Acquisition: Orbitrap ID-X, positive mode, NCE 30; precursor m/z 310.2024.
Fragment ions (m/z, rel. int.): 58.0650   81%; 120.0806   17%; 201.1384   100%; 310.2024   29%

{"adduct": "[M+H]+", "candidate_formulas": "C14H28FNO5 (-0.1 ppm), C18H23N5 (-0.7 ppm), C15H32FNS2 (-2.9 ppm), C17H27NO4 (+3.6 ppm), C15H29F2NOS (+4.3 ppm); 7 CHNOPSFCl formulas within 5 ppm", "formula": "C18H23N5", "fragments": "201.1384 C13H17N2+, 120.0806 C8H10N+, 58.0650 C3H8N+", "smiles": "c1ccc(N2CC3CN(Cc4nnc5n4CCC5)CC3C2)cc1", "name": "2-phenyl-5-({5H,6H,7H-pyrrolo[2,1-c][1,2,4]triazol-3-yl}methyl)-octahydropyrrolo[3,4-c]pyrrole"}
